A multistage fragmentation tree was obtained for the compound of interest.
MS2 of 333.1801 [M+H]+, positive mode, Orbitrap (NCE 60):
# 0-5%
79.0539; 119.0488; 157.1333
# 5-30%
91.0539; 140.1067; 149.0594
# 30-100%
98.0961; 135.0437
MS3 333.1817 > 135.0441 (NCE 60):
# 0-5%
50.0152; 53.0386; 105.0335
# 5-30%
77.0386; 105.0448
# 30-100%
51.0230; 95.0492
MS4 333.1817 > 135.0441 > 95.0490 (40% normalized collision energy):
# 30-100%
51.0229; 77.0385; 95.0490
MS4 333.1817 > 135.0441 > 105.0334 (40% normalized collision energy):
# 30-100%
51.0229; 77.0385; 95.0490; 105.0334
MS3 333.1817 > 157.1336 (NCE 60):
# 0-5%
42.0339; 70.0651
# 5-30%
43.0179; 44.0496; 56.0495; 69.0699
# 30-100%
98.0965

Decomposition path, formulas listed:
C18H25N2O4+ -(C10H18N2O2)-> C8H7O2+ -(C2O)-> C6H7O+
C18H25N2O4+ -(C10H18N2O2)-> C8H7O2+ -(CH2O)-> C7H5O+
C18H25N2O4+ -(C10H8O3)-> C8H17N2O+
FORMULA	C18H24N2O4
SMILES	CC(=O)N1CCC(CNC(=O)CCc2cccc3c2OCO3)CC1
